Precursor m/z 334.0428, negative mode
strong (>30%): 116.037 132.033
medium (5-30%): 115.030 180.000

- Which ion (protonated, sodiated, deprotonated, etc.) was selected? [M-H]-
- Neutral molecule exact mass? 335.0495
- Possible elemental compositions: C9H13ClF3N3O5 (+1.5 ppm), C15H14ClN3O2S (+1.6 ppm), C16H15ClNO3P (+6.8 ppm), C9H19Cl2N3O4S (+8.2 ppm), C8H15ClFN3O8 (-9.2 ppm); 94 CHNOPSFCl formulas within 10 ppm
- Write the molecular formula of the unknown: C15H14ClN3O2S
- Detected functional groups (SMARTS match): aniline nitrogen; sulfonamide; benzene ring; pyridine; aryl chloride
- Any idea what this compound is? N-(2-chlorophenyl)-N-ethyl-1H-pyrrolo[2,3-b]pyridine-3-sulfonamide
- Connectivity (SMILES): CCN(c1ccccc1Cl)S(=O)(=O)c1c[nH]c2ncccc12
- Instrument: Bruker timsTOF Pro 2
- Energy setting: 40 eV
- Collision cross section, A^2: 168.1
